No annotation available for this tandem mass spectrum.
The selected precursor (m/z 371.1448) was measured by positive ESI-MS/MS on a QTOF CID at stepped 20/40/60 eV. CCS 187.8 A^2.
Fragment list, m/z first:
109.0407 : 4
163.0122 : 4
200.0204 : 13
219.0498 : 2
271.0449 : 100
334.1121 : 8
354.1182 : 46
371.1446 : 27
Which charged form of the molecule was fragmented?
[M+H]+
Assigned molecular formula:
C15H17F3N6O2
Structure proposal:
COc1ccc(-n2ncc(C(=O)N3CCCC(N)C3)c2C(F)(F)F)nn1
Record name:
1-[1-(6-methoxypyridazin-3-yl)-5-(trifluoromethyl)-1H-pyrazole-4-carbonyl]piperidin-3-amine
